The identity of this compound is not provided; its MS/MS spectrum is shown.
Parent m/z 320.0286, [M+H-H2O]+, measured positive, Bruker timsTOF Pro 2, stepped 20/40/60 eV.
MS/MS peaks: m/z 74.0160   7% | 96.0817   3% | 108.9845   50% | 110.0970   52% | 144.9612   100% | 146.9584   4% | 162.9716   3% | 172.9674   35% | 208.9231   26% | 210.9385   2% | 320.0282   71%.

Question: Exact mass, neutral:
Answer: 337.0306
Question: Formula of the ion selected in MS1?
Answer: C13H16Cl2NO2S+
Question: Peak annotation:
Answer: 208.9231 C6H3Cl2O2S+; 144.9612 C6H3Cl2+; 110.0970 C7H12N+; 108.9845 C6H2Cl+; 96.0817 C6H10N+; 74.0160 C6H2+
Question: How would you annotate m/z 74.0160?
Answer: C6H2+
Question: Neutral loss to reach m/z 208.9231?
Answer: C7H13N
Question: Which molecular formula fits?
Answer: C13H17Cl2NO3S
Question: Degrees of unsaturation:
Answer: 5
Question: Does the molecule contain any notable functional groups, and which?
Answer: alcohol, sulfonamide, benzene ring, pyrrolidine, aryl chloride
Question: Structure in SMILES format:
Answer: CC(C)(O)C1CCCN1S(=O)(=O)c1ccc(Cl)c(Cl)c1
